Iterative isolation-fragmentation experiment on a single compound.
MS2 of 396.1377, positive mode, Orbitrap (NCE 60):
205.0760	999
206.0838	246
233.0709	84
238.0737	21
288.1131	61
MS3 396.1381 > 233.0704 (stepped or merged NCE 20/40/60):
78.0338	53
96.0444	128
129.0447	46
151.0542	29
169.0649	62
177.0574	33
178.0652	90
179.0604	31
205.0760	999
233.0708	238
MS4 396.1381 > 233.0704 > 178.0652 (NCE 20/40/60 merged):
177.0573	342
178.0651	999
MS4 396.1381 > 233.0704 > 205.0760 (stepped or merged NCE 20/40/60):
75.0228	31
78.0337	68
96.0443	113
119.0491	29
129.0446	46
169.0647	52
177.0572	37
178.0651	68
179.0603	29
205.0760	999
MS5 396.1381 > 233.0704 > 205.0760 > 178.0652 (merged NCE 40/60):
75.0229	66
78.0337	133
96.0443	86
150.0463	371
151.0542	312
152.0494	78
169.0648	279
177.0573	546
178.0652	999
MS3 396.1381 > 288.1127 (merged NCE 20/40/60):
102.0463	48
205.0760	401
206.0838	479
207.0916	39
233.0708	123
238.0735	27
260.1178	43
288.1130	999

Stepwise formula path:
C21H22N3O3S+ -(C6H13NO2S)-> C15H9N2O+ -(C2HNO)-> C13H8N+
C21H22N3O3S+ -(C6H13NO2S)-> C15H9N2O+ -(CO)-> C14H9N2+ -(CHN)-> C13H8N+
C21H22N3O3S+ -(C3H8O2S)-> C18H14N3O+
Question: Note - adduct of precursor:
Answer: [M+H]+
Question: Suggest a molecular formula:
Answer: C21H21N3O3S
Question: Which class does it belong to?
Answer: Amino acids, peptides, and analogues
Question: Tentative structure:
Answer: N(C(=O)c1cc(-c2ccccn2)nc2ccccc12)C(CCSC)C(=O)OC
